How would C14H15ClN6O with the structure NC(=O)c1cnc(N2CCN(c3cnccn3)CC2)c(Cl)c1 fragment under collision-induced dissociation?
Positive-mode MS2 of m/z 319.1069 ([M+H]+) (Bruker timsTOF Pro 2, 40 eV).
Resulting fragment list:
```text
ion at 82.053, 5 C4H6N2+
ion at 95.061, 13 C5H7N2+
ion at 111.992, 3
ion at 119.062, 4
ion at 122.072, 30 C6H8N3+
ion at 148.088, 55
ion at 149.083, 11 C7H9N4+
ion at 153.023, 51 C7H6ClN2+
ion at 155.037, 8 C7H8ClN2+
ion at 161.075, 3
ion at 162.063, 3
ion at 181.017, 24 C8H6ClN2O+
ion at 198.044, 100 C8H9ClN3O+
ion at 224.059, 7 C10H11ClN3O+
ion at 238.109, 9 C13H12N5+
ion at 302.081, 18 C14H13ClN5O+
```
